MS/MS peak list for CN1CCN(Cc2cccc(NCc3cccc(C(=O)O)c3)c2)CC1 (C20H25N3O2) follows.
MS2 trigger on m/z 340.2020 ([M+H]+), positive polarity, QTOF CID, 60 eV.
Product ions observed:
[153.070] 1.00, [154.076] 0.99, [135.044] 0.95 <C8H7O2+>, [194.097] 0.91 <C14H12N+>, [193.089] 0.83 <C14H11N+>, [152.062] 0.78, [178.074] 0.77, [167.082] 0.72, [180.081] 0.70 <C13H10N+>, [179.076] 0.58, [165.070] 0.55 <C13H9+>, [91.055] 0.54 <C7H7+>, [166.071] 0.47, [192.081] 0.35 <C14H10N+>, [222.092] 0.33 <C15H12NO+>, [224.071] 0.26 <C14H10NO2+>, [116.050] 0.25 <C8H6N+>, [128.062] 0.25 <C10H8+>, [239.094] 0.25 <C15H13NO2+>.
Collision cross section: 175.4
